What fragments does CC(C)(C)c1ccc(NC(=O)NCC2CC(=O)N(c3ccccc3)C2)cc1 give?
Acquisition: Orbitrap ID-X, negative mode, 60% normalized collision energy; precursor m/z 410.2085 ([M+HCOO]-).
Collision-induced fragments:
high (> 30 %): 44.9976 148.1123 | mid (5–30 %): 41.9980 [CNO-] 132.0811 189.1023
